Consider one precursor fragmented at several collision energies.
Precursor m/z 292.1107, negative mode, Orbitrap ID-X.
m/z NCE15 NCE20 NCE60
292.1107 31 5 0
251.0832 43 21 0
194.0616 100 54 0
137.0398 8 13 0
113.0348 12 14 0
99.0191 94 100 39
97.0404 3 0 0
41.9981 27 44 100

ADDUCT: [M-H]-
FORMULA: C14H16FN3O3
SMILES: Cc1nocc1NC(=O)NCC(C)(O)c1ccc(F)cc1
